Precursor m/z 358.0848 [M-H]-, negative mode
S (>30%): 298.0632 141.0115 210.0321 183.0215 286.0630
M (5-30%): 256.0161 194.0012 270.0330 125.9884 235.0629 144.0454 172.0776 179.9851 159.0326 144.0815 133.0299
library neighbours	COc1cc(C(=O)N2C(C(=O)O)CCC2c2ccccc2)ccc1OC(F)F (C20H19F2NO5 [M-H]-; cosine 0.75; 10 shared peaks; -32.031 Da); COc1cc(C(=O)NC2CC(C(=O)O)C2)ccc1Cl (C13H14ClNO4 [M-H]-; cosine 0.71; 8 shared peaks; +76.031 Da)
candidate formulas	C19H18ClNO4 (-1.0 ppm), C10H17N9O2S2 (-7.2 ppm), C15H13F4N3O3 (+7.7 ppm); 111 CHNOPSFCl formulas within 10 ppm
formula	C19H18ClNO4
precursor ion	C19H17ClNO4-
smiles	COc1cc(C(=O)N2C(C(=O)O)CCC2c2ccccc2)ccc1Cl
instrument	Bruker timsTOF Pro 2
collision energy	40 eV
ccs	183.7
